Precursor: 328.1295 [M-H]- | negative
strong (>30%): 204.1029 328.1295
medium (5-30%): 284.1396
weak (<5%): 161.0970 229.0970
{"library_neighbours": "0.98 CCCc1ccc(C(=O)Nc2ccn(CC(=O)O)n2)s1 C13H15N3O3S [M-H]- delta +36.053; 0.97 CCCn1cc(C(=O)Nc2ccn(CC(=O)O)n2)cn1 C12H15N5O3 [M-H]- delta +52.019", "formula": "C17H19N3O4", "smiles": "O=C(O)Cn1ccc(NC(=O)C2(c3ccccc3)CCOCC2)n1", "name": "2-[3-(4-phenyloxane-4-amido)-1H-pyrazol-1-yl]acetic acid", "instrument": "Bruker timsTOF Pro 2", "collision_energy": "20 eV", "ccs": "199.5"}
